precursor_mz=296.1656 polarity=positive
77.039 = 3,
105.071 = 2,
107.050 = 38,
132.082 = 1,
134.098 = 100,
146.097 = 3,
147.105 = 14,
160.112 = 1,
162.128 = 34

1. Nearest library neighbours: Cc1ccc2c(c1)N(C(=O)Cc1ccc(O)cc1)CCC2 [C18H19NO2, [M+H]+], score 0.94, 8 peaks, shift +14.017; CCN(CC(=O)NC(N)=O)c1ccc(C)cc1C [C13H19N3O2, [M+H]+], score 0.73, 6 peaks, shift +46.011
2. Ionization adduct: [M+H]+
3. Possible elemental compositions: C14H24F3NS (+0.6 ppm), C19H21NO2 (+3.7 ppm), C13H23F2NO4 (-4.0 ppm), C14H22ClN5 (+6.6 ppm); 17 CHNOPSFCl formulas within 10 ppm
4. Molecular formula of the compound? C19H21NO2
5. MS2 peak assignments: 162.128 C11H16N+, 147.105 C10H13N+, 134.098 C9H12N+, 107.050 C7H7O+
6. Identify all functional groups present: amide, phenol, benzene ring
7. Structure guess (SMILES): Cc1cc(C)c2c(c1)N(C(=O)Cc1ccc(O)cc1)CCC2
8. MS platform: Bruker timsTOF Pro 2
9. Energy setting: 40 eV
10. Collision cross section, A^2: 174.2
